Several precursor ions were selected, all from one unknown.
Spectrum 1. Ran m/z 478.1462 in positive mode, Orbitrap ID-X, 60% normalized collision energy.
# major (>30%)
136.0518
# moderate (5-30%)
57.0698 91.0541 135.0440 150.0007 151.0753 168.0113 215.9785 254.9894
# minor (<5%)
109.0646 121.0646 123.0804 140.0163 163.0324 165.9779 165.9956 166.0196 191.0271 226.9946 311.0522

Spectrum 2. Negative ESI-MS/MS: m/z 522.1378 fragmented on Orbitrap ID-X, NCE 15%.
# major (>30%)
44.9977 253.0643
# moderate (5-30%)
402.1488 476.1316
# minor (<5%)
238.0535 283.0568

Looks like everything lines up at 477.1389 from 478.1462 as [M+H]+, 477.1396 from 522.1378 as [M+HCOO]- neutral.
FORMULA	C22H27N3O5S2
FRAGMENTS	from the [M+H]+ precursor, 254.9894 C9H7N2O3S2+, 215.9785 C7H6NO3S2+, 136.0518 C8H8O2+, 91.0541 C7H7+, 57.0698 C4H9+
SMILES	CCCCN1C(SCC(=O)NCc2cccc(OC)c2OC)=NS(=O)(=O)c2ccccc21
